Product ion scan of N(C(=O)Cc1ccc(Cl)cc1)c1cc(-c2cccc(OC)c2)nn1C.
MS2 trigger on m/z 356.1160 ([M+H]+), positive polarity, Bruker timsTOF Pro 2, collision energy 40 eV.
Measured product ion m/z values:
STRONG (over 30%): 204.114 [C11H14N3O+]
MEDIUM (5 to 30%): 125.016 [C7H6Cl+]; 161.095; 189.091
WEAK (up to 5%): 148.076; 187.087 [C11H11N2O+]; 230.093 [C12H12N3O2+]
